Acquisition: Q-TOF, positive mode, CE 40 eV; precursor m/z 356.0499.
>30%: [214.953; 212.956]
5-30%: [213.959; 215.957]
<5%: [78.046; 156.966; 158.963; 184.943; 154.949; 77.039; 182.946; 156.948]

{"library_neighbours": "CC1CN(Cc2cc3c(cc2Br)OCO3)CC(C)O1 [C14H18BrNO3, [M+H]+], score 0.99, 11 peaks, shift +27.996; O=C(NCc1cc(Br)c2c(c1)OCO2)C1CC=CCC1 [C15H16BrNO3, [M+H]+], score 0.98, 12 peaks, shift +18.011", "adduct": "[M+H]+", "formula": "C15H18BrNO4", "smiles": "Brc1cc2c(cc1CN1CCOC3CCOCC31)OCO2", "name": "4-[(6-bromo-1,3-dioxaindan-5-yl)methyl]-octahydropyrano[4,3-b][1,4]oxazine"}
